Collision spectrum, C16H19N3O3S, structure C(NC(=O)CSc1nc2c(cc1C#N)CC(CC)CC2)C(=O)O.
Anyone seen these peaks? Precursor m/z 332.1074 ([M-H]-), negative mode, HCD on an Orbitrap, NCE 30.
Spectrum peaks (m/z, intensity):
- >30%: 90.985 / 231.095 [C13H15N2S-] / 240.113
- 5-30%: 100.003 [C3H2NO3-] / 201.103 / 217.080 [C12H13N2S-] / 258.124 / 288.117 [C15H18N3OS-]
- <5%: 70.029 [C3H4NO-] / 168.081 / 199.055
